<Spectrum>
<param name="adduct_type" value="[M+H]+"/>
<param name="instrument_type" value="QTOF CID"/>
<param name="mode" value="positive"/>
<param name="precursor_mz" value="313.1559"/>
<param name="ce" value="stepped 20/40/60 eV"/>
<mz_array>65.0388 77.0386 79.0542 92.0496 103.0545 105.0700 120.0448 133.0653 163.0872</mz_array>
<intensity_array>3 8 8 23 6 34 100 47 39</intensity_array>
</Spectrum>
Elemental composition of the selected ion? C18H21N2O3+. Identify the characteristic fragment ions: 77.0386 = phenyl. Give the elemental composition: C18H20N2O3. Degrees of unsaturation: 10. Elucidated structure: Cc1ccc(C)c(C(=O)Nc2ccc(C(=O)NCCO)cc2)c1. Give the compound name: N-{4-[(2-hydroxyethyl)carbamoyl]phenyl}-2,5-dimethylbenzamide.
